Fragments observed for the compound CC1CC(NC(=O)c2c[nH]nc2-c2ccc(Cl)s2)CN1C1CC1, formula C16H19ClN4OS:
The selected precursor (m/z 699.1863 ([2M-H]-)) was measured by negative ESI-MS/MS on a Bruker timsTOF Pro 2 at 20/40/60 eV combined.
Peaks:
# dominant
349.0898
# intermediate
313.1129
# minor
182.9789, 285.0801
